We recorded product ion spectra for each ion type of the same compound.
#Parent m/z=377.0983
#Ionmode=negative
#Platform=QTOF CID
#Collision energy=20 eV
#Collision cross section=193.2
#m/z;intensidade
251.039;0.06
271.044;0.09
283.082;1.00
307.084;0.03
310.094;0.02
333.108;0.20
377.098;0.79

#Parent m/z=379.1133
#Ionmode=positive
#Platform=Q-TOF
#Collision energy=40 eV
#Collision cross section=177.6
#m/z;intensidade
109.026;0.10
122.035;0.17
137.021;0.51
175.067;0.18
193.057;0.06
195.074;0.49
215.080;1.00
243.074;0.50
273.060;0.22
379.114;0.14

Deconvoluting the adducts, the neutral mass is 378.1056 from 377.0983 as [M-H]-, 378.1060 from 379.1133 as [M+H]+.
Formula	C16H13F3N6O2
Fragments	from the [M+H]+ precursor, 273.060 C10H8F3N4O2+, 215.080 C10H10F3N2+, 193.057 C10H7F2N2+, 175.067 C10H8FN2+, 109.026 C4H4F3+
Smiles	Oc1cc(-c2noc(C3(C(F)(F)F)CCN(c4ccccn4)C3)n2)ncn1
